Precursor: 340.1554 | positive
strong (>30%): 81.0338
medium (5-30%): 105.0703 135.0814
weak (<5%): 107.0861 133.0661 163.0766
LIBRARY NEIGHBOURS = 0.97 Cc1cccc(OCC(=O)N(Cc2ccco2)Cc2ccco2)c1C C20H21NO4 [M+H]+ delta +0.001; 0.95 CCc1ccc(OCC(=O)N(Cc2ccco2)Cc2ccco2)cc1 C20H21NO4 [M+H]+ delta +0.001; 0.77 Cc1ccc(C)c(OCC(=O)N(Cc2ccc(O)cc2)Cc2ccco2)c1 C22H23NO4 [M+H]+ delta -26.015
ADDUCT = [M+H]+
NEUTRAL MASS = 339.1471
FORMULA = C20H21NO4
RDBE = 11
GROUPS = amide, benzene ring, furan
SMILES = Cc1ccc(OCC(=O)N(Cc2ccco2)Cc2ccco2)cc1C
INSTRUMENT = Bruker timsTOF Pro 2
COLLISION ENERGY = 40 eV
CCS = 184.6
